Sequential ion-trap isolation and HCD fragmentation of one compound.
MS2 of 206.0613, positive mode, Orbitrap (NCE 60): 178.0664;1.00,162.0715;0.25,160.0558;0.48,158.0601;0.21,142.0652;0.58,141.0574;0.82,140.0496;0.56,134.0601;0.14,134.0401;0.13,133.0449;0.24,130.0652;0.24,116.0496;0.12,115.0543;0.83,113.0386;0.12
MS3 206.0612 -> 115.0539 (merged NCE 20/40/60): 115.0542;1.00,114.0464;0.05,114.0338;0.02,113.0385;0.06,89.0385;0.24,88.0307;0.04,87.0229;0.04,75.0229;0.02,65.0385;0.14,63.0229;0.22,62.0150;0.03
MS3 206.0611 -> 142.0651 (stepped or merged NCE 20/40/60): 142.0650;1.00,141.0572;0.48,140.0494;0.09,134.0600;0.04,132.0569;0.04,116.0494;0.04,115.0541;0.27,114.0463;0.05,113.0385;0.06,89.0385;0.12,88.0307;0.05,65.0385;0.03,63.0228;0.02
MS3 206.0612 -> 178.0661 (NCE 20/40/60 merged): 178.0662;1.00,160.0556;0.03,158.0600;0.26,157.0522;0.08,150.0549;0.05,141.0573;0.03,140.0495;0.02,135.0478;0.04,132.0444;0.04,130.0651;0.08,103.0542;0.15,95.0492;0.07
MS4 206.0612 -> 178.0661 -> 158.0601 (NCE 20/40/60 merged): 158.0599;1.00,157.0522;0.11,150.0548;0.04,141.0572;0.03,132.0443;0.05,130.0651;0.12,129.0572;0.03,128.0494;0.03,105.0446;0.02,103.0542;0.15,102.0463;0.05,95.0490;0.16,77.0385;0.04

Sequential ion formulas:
C11H9FNO2+ -(CHFO2)-> C10H8N+
C11H9FNO2+ -(CO)-> C10H9FNO+ -(FH)-> C10H8NO+
adduct: [M+H]+
formula: C11H8FNO2
smiles: Cc1cc(F)c2ncc(C(=O)O)cc2c1
